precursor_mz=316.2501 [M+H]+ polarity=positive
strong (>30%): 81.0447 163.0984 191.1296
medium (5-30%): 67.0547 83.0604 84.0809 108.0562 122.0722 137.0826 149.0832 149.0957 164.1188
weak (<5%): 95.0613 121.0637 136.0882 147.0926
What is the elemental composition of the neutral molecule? C18H29N5. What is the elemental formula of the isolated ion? C18H30N5+. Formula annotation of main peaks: 191.1296 C10H15N4+; 163.0984 C8H11N4+; 81.0447 C4H5N2+. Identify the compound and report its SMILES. CNc1cc(N2CCCC2CNC2CCC23CCCC3)ncn1. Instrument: Bruker timsTOF Pro 2. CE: 60 eV. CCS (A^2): 179.9.
